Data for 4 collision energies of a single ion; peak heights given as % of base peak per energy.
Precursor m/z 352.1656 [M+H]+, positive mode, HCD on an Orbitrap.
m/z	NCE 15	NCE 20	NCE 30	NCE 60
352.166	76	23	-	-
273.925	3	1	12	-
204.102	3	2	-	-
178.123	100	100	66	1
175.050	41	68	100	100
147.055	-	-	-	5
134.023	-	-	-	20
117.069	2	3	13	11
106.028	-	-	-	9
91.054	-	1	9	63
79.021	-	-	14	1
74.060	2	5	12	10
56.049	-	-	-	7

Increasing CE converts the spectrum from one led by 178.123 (C11H16NO+) to one led by 175.050 (C9H7N2O2+).
1. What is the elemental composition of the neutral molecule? C20H21N3O3
2. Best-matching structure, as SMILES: Cc1nc2cc(NC(=O)N3CCOC(Cc4ccccc4)C3)ccc2o1
